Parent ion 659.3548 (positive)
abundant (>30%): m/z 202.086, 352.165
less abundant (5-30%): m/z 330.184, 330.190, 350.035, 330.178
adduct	[2M+H]+
neutral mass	329.1739
formula	C18H23N3O3
fragments	202.086 C12H12NO2+
smiles	Cc1cc(C(=O)NC2CCCCNC2=O)c(C)n1Cc1ccco1
instrument	Bruker timsTOF Pro 2
collision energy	40 eV
ccs	242.2
